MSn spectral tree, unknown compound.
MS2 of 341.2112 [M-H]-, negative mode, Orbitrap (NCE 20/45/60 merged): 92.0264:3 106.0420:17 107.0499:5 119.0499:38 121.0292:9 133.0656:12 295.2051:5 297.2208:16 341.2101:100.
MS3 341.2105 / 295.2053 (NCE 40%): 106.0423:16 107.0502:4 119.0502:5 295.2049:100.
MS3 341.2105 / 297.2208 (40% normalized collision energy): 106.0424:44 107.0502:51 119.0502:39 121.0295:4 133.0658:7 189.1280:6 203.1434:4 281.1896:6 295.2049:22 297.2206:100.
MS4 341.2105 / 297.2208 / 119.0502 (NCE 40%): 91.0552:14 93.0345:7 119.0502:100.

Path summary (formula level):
C22H29O3-, minus CH2O2 gives C21H27O-
C22H29O3-, minus CO2 gives C21H29O-, minus C13H22 gives C8H7O-
FORMULA	C22H30O3
CLASS	Benzenoids > Benzene and substituted derivatives > Benzoic acids and derivatives
NP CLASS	Polyketides > Aromatic polyketides > Catechols with side chains
SMILES	C=CCC=CCC=CCCCCCCCc1cccc(O)c1C(=O)O
NAME	2-Hydroxy-6-pentadeca-8,11,14-trienylbenzoic acid
MAIN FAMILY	Anacardiaceae
